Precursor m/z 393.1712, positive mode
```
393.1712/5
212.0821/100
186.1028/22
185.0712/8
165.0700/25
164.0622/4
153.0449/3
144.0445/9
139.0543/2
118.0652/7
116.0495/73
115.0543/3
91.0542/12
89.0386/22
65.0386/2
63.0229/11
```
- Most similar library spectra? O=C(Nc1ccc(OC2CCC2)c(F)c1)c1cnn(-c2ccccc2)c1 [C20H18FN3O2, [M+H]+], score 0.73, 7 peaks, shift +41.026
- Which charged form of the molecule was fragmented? [M+H]+
- Monoisotopic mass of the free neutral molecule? 392.1637
- Formulas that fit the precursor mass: C12H27F3N6OS2 (-0.2 ppm), C25H20N4O (+0.5 ppm), C16H32Cl2F2N2S (+2.0 ppm), C13H23F2N8O2P (-2.7 ppm); 63 CHNOPSFCl formulas within 5 ppm
- Give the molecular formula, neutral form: C25H20N4O
- What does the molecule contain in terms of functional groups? urea, benzene ring, pyrimidine
- Translate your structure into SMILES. Cc1ncc(NC(=O)NC2c3ccccc3-c3ccccc32)c(-c2ccccc2)n1
- What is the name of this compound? TrkA-IN-1
- Which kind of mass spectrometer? Orbitrap ID-X, MSn scans merged into one pseudo-MS2
- Collision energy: NCE 20/30/40/60 merged
